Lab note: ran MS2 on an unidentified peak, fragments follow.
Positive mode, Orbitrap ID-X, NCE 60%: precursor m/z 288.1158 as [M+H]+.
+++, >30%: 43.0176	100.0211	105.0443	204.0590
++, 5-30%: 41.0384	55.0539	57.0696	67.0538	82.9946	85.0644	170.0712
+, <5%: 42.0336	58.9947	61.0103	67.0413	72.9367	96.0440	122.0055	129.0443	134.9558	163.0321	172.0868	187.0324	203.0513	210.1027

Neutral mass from [M+H]+: 288.1158 - 1.0073 = 287.1085 Da.
There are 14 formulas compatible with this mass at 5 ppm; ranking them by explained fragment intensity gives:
C15H17N3OS -2.5 ppm, 99%
C12H15F2N3O3 +1.3 ppm, 77%
C8H14FN9S +2.9 ppm, 71%
A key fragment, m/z 61.0103, matches C2H5S+ derived from C15H17N3OS and has no counterpart in C12H15F2N3O3.
Fragments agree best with C15H17N3OS, which has 9 rings plus double bonds and a -2.5 ppm error.
Observed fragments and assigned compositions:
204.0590 C10H10N3S+, loss of C5H8O
170.0712 C10H8N3+, loss of C5H10OS
85.0644 C5H9O+, loss of C10H9N3S
82.9946 C4H3S+, loss of C11H15N3O
67.0538 C5H7+, loss of C10H11N3OS
57.0696 C4H9+, loss of C11H9N3OS; butyl cation
55.0539 C4H7+, loss of C11H11N3OS
43.0176 C2H3O+, loss of C13H15N3S
41.0384 C3H5+, loss of C12H13N3OS
The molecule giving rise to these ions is Cc1cc(SCC2CCCO2)nc(-c2ccccn2)n1 (C15H17N3OS).
